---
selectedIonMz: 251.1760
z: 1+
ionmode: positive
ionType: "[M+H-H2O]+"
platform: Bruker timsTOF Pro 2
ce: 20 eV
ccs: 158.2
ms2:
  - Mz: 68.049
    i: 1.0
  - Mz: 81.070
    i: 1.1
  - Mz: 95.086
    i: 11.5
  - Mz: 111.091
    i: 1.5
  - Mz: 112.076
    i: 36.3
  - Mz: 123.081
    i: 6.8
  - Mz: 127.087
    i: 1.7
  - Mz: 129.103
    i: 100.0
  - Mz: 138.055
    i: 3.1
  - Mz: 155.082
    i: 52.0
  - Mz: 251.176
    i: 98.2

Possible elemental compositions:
C7H24N8OS (-0.3 ppm), C14H24N2O3 (+2.2 ppm), C12H26F2N2S (+3.0 ppm), C8H25N6O2P (+6.1 ppm), C14H24F4 (-7.9 ppm); 10 CHNOPSFCl formulas within 10 ppm
Predicted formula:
C14H24N2O3
Formula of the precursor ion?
C14H23N2O2+
Exercise: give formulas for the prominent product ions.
155.082 C7H11N2O2+, 129.103 C6H13N2O+, 112.076 C6H10NO+
Note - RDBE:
4
Which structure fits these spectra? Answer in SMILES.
NC(=O)CC1CCN(C(=O)CC2(O)CCCCC2)C1
